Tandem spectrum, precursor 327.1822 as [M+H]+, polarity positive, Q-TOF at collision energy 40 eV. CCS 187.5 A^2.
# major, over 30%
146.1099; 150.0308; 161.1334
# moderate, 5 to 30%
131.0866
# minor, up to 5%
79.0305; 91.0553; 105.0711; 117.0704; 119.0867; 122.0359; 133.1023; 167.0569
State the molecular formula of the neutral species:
C18H22N4O2
Q: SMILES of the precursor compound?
CC(NC(=O)c1nccnc1C(N)=O)c1ccc(C(C)(C)C)cc1
